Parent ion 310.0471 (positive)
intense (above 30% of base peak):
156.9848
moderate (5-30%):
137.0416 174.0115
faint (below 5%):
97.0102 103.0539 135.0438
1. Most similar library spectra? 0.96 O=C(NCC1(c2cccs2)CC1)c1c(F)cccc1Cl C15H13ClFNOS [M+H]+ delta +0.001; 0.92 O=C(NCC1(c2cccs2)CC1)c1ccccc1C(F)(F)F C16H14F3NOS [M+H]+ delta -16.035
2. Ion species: [M+H]+
3. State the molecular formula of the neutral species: C15H13ClFNOS
4. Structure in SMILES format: O=C(NCC1(c2ccsc2)CC1)c1ccc(F)cc1Cl
5. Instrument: Orbitrap ID-X
6. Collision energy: NCE 30%
